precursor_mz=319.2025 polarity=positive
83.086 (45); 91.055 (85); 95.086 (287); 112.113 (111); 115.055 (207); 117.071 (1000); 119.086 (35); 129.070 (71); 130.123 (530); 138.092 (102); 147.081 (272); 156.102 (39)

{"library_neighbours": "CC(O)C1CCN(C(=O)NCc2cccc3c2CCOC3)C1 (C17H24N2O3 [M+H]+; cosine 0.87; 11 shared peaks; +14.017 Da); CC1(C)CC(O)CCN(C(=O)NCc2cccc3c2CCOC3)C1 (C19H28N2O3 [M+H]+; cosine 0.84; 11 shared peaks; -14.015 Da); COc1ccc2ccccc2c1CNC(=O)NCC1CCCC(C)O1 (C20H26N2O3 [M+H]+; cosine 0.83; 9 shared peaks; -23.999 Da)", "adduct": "[M+H]+", "candidate_formulas": "C11H26N8OS (+0.6 ppm), C18H26N2O3 (+2.8 ppm), C17H31ClO3 (-3.0 ppm), C18H26F4 (-5.8 ppm), C12H27N6O2P (+6.0 ppm); 18 CHNOPSFCl formulas within 10 ppm", "formula": "C18H26N2O3", "fragments": "147.081 C10H11O+; 138.092 C8H12NO+; 130.123 C7H16NO+; 117.071 C9H9+; 115.055 C9H7+; 112.113 C7H14N+; 95.086 C7H11+; 91.055 C7H7+", "diagnostic_ions": "91.055 = benzyl/tropylium", "smiles": "CCC1C(CO)CCN1C(=O)NCc1cccc2c1CCOC2", "instrument": "Bruker timsTOF Pro 2", "collision_energy": "40 eV", "ccs": "176.8"}
